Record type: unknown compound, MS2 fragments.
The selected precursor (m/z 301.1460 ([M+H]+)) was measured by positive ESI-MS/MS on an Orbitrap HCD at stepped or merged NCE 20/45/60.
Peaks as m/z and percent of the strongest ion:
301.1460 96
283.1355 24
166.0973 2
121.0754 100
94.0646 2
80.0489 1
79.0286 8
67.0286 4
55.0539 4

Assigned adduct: [M+H]+. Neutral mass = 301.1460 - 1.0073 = 300.1387 Da.
Filtering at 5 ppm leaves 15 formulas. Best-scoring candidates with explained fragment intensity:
C16H17FN4O +0.3 ppm, 100%
C18H21ClN2 -2.0 ppm, 83%
C13H18F2N4O2 -3.5 ppm, 100%
C19H16N4 +4.1 ppm, 83%
Coverage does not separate C16H17FN4O from C13H18F2N4O2; the formula is C16H17FN4O (+0.3 ppm, RDBE 10).
Sub-formulas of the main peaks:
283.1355 C16H16FN4+, loss of water (H2O)
79.0286 C4H3N2+, loss of C12H15FN2O
55.0539 C4H7+, loss of C12H11FN4O
Fragmentation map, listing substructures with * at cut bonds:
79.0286 *c1cc(*)ncn1
55.0539 *CCCC*
It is N-(3-fluoro-4-methylphenyl)-6-(pyrrolidin-1-yl)pyrimidine-4-carboxamide, C16H17FN4O; SMILES string Cc1ccc(NC(=O)c2cc(N3CCCC3)ncn2)cc1F.
Isomers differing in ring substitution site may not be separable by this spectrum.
